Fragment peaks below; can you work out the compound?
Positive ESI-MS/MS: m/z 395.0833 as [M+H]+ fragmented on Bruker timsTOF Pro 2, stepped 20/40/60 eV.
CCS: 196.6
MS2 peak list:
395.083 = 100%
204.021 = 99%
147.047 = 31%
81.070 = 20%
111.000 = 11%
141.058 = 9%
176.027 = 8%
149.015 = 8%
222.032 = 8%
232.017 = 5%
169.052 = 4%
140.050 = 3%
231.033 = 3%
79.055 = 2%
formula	C18H19ClN2O4S
smiles	n1c(Oc2ccc(Cl)cc2)cccc1C(=O)NCC1CCS(=O)(=O)CC1
